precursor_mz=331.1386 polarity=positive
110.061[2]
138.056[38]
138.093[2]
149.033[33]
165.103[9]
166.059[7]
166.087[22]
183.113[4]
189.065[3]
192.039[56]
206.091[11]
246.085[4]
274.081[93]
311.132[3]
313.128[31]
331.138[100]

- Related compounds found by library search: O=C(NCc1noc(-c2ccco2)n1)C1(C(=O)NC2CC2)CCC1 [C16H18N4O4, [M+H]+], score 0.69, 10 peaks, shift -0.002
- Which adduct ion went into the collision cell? [M+H]+
- Neutral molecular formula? C14H17F3N4O2
- List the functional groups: amide; imidazole; trifluoromethyl
- Enter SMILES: C1CCC1(C(=O)NCc1nc(C(F)(F)F)c[nH]1)C(=O)NC1CC1
- Structure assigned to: N1-cyclopropyl-N'1-{[4-(trifluoromethyl)-1H-imidazol-2-yl]methyl}cyclobutane-1,1-dicarboxamide
- Instrument: Bruker timsTOF Pro 2
- Which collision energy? 20 eV
- CCS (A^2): 173.5
